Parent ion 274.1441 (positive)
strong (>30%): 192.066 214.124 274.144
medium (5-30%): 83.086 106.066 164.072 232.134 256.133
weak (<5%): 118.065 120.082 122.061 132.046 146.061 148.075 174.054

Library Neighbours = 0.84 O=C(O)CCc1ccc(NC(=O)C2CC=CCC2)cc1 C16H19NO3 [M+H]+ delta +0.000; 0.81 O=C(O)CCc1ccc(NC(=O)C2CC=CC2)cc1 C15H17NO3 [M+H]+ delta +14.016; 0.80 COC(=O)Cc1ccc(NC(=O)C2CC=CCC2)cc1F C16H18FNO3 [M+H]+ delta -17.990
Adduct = [M+H]+
Neutral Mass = 273.1365
Formula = C16H19NO3
Fragments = 256.133 C16H18NO2+; 232.134 C14H18NO2+; 214.124 C14H16NO+; 192.066 C10H10NO3+; 174.054 C10H8NO2+; 164.072 C9H10NO2+; 106.066 C7H8N+; 83.086 C6H11+
Neutral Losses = H2O (water) to 256.133, C2H4O2 (acetic acid) to 214.124
Smiles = O=C(O)CCc1ccc(NC(=O)CC2C=CCC2)cc1
Instrument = Bruker timsTOF Pro 2
Collision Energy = 20 eV
Ccs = 169.1
